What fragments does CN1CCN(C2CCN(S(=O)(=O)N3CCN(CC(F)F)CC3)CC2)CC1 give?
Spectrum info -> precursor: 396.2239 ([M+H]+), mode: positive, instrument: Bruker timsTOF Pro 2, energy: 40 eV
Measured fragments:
• MZ=98.0841|INT=36
• MZ=99.0920|INT=25
• MZ=147.0733|INT=20
• MZ=149.0889|INT=82
• MZ=163.0540|INT=34
• MZ=182.1655|INT=23
• MZ=213.0507|INT=100
• MZ=246.1272|INT=74
